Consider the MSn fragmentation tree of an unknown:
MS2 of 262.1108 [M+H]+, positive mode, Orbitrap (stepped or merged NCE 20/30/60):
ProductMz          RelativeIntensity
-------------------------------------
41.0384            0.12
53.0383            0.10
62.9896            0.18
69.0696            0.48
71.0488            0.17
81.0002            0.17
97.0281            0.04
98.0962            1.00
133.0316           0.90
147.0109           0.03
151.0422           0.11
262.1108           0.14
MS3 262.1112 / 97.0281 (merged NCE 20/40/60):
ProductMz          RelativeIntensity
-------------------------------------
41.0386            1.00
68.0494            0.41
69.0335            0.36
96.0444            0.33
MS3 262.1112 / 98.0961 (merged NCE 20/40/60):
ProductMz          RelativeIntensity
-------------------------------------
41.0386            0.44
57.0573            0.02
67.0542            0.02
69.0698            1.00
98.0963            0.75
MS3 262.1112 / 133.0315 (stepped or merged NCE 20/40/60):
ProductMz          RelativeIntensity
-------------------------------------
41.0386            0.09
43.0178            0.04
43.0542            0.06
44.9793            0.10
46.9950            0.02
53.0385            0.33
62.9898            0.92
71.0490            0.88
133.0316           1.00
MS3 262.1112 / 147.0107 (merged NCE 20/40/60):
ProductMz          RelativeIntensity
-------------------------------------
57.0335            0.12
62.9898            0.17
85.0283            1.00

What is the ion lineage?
C11H20NO4S+, minus C6H15NO2S gives C5H5O2+
C11H20NO4S+, minus C5H8O4S gives C6H12N+
C11H20NO4S+, minus C6H11NO2 gives C5H9O2S+
C11H20NO4S+, minus C6H13NO gives C5H7O3S+
- What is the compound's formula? C11H19NO4S
- Propose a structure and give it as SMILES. CS(=O)(=O)CC1(C(=O)NC2CCCC2)COC1
